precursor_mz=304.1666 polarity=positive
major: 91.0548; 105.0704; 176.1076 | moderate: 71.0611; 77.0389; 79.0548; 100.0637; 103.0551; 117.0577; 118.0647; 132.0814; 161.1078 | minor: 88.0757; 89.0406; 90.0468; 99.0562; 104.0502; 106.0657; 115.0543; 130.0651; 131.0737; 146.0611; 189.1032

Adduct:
[M+H]+
State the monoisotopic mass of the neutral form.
303.1583
Write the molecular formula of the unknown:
C16H21N3O3
Which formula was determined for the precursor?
C16H22N3O3+
Which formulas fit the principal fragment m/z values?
176.1076 C11H14NO+; 161.1078 C10H13N2+; 132.0814 C9H10N+; 117.0577 C8H7N+; 103.0551 C8H7+; 91.0548 C7H7+; 79.0548 C6H7+; 77.0389 C6H5+
Top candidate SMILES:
C(C(=O)N1CCOCC1)(c1ccccc1)N1CCNC(=O)C1
Instrument:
Bruker timsTOF Pro 2
Which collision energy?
60 eV
CCS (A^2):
171.4
